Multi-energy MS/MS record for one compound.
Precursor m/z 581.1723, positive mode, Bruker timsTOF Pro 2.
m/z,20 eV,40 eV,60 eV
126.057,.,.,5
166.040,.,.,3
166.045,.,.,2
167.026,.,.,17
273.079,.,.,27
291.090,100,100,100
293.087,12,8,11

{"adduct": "[2M+H]+", "fragments": "291.090 C15H16ClN2O2+; 273.079 C15H14ClN2O+; 167.026 C9H8ClO+", "formula": "C15H15ClN2O2", "name": "2-chloro-4,5-dimethyl-N-(5-methyl-6-oxo-1,6-dihydropyridin-3-yl)benzamide", "smiles": "c1(NC(=O)c2cc(C)c(C)cc2Cl)c[nH]c(=O)c(C)c1"}
